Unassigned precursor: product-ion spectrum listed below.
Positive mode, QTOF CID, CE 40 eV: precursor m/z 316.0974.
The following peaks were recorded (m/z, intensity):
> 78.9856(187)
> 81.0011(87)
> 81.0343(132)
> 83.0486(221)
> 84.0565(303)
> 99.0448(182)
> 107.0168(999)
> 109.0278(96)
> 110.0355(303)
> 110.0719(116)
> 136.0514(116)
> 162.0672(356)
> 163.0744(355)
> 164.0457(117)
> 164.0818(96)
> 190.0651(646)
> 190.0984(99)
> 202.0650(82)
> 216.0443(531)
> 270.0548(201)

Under [M+H]+, neutral M equals 316.0974 - 1.0073 = 315.0901 Da.
Entry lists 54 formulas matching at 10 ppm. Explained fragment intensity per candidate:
C11H15FN5O3P +1.5 ppm, 100%
C10H11F2N7O3 +3.1 ppm, 96%
C12H17N3O5S +3.9 ppm, 100%
Equal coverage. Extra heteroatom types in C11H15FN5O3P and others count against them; C12H17N3O5S stands (+3.9 ppm, RDBE 6).
Interpretation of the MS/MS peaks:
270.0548 C10H12N3O4S+, loss of C2H6O
216.0443 C7H10N3O3S+, loss of C5H8O2
190.0651 C6H12N3O2S+, loss of C6H6O3
162.0672 C8H8N3O+, loss of C4H10O4S
110.0355 C4H4N3O+, loss of C8H14O4S
107.0168 C3H7O2S+, loss of C9H11N3O3
84.0565 C3H6N3+, loss of C9H12O5S
83.0486 C5H7O+, loss of C7H11N3O4S
78.9856 CH3O2S+, loss of C11H15N3O3
Suggested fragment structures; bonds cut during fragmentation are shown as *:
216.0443 *C(=O)Nc1ccn(CCS(C)(=O)=O)n1
190.0651 *Nc1ccn(CCS(C)(=O)=O)n1
162.0672 *n1ccc(NC(=O)C2(*)CCC2)n1
110.0355 *C(=O)Nc1ccn(*)n1
We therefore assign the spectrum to CS(=O)(=O)CCn1ccc(NC(=O)C2(C(=O)O)CCC2)n1, a compound of formula C12H17N3O5S.
